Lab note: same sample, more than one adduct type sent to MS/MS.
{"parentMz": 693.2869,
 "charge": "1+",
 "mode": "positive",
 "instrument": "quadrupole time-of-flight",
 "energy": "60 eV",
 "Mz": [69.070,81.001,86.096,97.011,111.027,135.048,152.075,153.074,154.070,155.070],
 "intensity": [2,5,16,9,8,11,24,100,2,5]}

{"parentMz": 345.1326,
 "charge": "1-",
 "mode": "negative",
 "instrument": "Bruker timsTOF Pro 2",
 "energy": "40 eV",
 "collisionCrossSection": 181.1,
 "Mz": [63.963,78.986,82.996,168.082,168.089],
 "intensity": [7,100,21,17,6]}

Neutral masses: 346.1398 from 693.2869 as [2M+H]+, 346.1399 from 345.1326 as [M-H]-.
So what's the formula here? C15H26N2O3S2. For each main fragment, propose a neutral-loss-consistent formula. from the [2M+H]+ precursor, 153.074 C9H13S+; 152.075 C5H14NO2S+; 135.048 C5H11O2S+; 97.011 C5H5S+; 86.096 C5H12N+. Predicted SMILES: CC(CCS(C)(=O)=O)NC(=O)NC(c1cccs1)C(C)(C)C.
